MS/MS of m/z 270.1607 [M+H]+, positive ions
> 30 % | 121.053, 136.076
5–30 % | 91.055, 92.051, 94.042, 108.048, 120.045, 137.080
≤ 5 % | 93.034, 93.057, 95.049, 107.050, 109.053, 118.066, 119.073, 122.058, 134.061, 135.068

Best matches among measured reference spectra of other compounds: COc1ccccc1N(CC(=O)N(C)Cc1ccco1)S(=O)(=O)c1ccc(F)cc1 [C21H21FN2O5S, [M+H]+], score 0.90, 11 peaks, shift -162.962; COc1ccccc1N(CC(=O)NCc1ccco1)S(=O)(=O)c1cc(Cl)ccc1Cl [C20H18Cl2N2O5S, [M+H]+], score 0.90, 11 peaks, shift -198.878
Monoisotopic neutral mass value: 269.1528
Possible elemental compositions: C8H21ClFN7 (+1.2 ppm), C16H19N3O (+2.3 ppm), C15H24ClNO (-4.5 ppm), C10H21F2N3O3 (-6.2 ppm), C11H19F4N3 (+7.1 ppm); 11 CHNOPSFCl formulas within 10 ppm
Which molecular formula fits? C16H19N3O
Identify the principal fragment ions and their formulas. 136.076 C8H10NO+; 121.053 C7H7NO+; 120.045 C7H6NO+; 93.034 C6H5O+; 92.051 C6H6N+
Molecular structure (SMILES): Oc1ccc(N2CCN(Cc3cccnc3)CC2)cc1
Instrument: Bruker timsTOF Pro 2
Collision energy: 60 eV
CCS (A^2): 169.7
